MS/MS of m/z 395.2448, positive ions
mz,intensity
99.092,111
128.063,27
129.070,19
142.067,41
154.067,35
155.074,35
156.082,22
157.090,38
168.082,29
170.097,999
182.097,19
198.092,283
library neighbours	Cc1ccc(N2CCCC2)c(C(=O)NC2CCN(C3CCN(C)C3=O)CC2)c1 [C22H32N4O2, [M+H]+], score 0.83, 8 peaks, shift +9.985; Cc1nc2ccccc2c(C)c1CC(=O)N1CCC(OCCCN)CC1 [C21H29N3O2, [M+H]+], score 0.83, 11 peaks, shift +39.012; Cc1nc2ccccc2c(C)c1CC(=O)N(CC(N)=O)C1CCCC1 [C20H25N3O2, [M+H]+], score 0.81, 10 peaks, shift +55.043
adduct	[M+H]+
neutral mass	394.2369
formula	C23H30N4O2
groups	amide, tertiary amine, benzene ring, pyridine, piperazine, pyrrolidine
smiles	Cc1nc2ccccc2c(C)c1CC(=O)N1CCN(CC(=O)N2CCCC2)CC1
name	2-{4-[2-(2,4-dimethylquinolin-3-yl)acetyl]piperazin-1-yl}-1-(pyrrolidin-1-yl)ethan-1-one
instrument	Bruker timsTOF Pro 2
collision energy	60 eV
ccs	202.0
